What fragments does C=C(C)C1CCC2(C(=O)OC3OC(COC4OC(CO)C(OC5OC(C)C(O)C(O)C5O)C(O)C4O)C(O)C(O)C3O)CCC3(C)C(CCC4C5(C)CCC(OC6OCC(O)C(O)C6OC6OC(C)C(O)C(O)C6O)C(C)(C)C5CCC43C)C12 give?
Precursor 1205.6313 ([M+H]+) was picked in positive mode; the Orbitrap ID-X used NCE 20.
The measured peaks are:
129.0547 (100, C6H9O3+), 293.1247 (87, C12H21O8+), 85.0284 (67, C4H5O2+), 147.0652 (63, C6H11O4+), 279.1082 (56, C11H19O8+), 273.0975 (54, C12H17O7+), 111.0440 (49, C6H7O2+), 239.0917 (46), 309.1184 (45, C12H21O9+), 275.1136 (30, C12H19O7+), 439.3560 (28)
